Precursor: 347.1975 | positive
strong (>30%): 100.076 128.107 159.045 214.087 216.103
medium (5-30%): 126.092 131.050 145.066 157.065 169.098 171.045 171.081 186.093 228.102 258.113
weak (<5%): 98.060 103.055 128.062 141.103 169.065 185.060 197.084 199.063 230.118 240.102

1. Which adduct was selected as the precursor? [M+H]+
2. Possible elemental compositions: C10H28FN6O4P (+2.5 ppm), C19H26N2O4 (+2.8 ppm), C13H28F2N2O6 (-3.8 ppm), C17H25F3N2O2 (+9.9 ppm); 39 CHNOPSFCl formulas within 10 ppm
3. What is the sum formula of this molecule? C19H26N2O4
4. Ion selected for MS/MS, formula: C19H27N2O4+
5. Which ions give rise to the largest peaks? 214.087 C13H12NO2+; 159.045 C10H7O2+; 100.076 C5H10NO+
6. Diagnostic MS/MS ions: 100.076 = methylene-morpholinium
7. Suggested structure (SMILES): CCOCc1c(C(=O)NC(C)CN2CCOCC2)oc2ccccc12
8. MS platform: Bruker timsTOF Pro 2
9. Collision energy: 40 eV
10. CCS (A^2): 183.4
